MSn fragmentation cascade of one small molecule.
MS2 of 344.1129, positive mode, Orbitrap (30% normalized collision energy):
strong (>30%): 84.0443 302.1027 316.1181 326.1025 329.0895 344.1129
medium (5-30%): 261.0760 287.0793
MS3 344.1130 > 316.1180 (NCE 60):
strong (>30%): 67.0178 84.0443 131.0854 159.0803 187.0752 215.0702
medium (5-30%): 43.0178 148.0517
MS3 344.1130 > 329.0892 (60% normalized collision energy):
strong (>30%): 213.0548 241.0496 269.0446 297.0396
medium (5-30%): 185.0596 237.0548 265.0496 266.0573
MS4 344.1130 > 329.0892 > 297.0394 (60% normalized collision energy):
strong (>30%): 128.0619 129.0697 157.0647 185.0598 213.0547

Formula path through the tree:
C18H18NO6+ -(CO)-> C17H18NO5+
C18H18NO6+ -(CH3)-> C17H15NO6+ -(CH6N)-> C16H9O6+
1. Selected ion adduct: [M+H]+
2. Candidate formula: C18H17NO6
3. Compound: Usenamine A
4. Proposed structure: CC(=O)c1c(O)c(C)c(O)c2c1OC1=CC(=O)C(=C(C)N)C(=O)C12C
